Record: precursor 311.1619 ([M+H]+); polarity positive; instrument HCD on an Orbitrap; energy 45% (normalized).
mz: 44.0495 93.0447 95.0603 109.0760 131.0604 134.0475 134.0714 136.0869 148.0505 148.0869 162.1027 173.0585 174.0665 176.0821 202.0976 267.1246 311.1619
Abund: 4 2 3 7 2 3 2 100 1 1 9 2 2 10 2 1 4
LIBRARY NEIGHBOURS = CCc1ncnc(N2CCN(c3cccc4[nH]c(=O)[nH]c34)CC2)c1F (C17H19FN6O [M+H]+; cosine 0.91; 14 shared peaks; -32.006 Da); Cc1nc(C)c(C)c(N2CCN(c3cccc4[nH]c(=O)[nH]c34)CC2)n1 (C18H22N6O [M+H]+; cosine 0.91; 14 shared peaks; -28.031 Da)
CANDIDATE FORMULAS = C16H18N6O (+1.3 ppm), C15H22F4O2 (-3.1 ppm), C14H28FO2PS (+4.7 ppm); 17 CHNOPSFCl formulas within 5 ppm
FORMULA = C16H18N6O
FRAGMENTS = 176.0821 C9H10N3O+, 162.1027 C9H12N3+, 136.0869 C7H10N3+
GROUPS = aniline nitrogen, benzene ring, piperazine, imidazole, pyrimidine
SMILES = Cc1cncnc1N1CCN(c2cccc3[nH]c(=O)[nH]c23)CC1
